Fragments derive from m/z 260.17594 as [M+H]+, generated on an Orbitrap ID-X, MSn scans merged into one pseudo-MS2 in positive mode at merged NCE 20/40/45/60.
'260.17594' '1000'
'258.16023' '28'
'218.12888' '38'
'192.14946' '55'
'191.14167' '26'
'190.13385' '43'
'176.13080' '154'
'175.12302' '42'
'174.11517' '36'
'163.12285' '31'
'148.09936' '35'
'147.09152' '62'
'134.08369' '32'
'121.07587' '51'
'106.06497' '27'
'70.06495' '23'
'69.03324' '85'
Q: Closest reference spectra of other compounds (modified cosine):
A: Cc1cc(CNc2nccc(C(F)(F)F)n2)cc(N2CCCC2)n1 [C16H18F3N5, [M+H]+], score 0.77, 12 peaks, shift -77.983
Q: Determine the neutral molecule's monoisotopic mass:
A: 259.1685
Q: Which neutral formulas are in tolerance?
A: C15H21N3O (+0.8 ppm), C12H22FN3O2 (-3.6 ppm)
Q: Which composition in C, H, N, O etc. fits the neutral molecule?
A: C15H21N3O
Q: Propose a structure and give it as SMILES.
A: C1CCCN1c1cc(CNC(=O)C2CC2)cc(C)n1
